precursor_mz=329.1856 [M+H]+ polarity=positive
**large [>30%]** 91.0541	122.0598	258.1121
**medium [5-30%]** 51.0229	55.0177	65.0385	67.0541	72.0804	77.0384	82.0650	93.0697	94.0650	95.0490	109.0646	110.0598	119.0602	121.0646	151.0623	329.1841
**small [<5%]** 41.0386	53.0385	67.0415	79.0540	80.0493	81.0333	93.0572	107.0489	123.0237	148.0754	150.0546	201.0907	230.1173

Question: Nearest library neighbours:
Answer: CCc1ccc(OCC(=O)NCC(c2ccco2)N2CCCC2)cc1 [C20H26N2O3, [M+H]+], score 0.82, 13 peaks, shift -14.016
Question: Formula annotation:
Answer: C19H24N2O3
Question: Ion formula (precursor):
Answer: C19H25N2O3+
Question: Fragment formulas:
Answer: 258.1121 C15H16NO3+; 122.0598 C7H8NO+; 121.0646 C8H9O+; 94.0650 C6H8N+; 93.0697 C7H9+; 91.0541 C7H7+; 72.0804 C4H10N+; 65.0385 C5H5+
Question: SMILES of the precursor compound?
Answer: Cc1ccc(OCC(=O)NCC(c2ccco2)N2CCCC2)cc1
Question: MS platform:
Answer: Orbitrap ID-X, MSn scans merged into one pseudo-MS2
Question: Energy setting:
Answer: NCE 20/30/40/60 merged
